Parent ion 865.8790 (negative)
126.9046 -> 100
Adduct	[M+HCOO]-
Formula	C19H26I3N3O9
Fragments	126.9046 I-
Class	Benzenoids > Benzene and substituted derivatives > Anilides
Smiles	CC(=O)N(CC(O)CO)c1c(I)c(C(=O)NCC(O)CO)c(I)c(C(=O)NCC(O)CO)c1I
Name	iohexol
Instrument	Orbitrap ID-X, MSn scans merged into one pseudo-MS2
Collision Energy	stepped or merged NCE 15/20/40/60
